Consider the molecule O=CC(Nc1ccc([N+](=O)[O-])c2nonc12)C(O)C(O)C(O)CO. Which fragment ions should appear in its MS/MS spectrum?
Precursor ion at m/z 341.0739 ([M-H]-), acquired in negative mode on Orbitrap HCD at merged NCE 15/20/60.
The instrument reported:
> (221.031 : 100)
> (146.036 : 10)
> (116.025 : 9)
> (45.993 : 7)
> (179.021 : 5)
> (176.034 : 5)
> (191.033 : 5)
> (119.025 : 5)
